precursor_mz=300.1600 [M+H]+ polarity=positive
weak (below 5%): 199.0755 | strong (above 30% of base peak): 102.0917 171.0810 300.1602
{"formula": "C18H21NO3", "fragments": "199.0755 C13H11O2+, 171.0810 C12H11O+, 102.0917 C5H12NO+", "groups": "amide, methoxy, benzene ring, morpholine", "smiles": "COc1ccc2cccc(CC(=O)N3CCOCC3C)c2c1", "instrument": "Bruker timsTOF Pro 2", "collision_energy": "20 eV", "ccs": "169.6"}
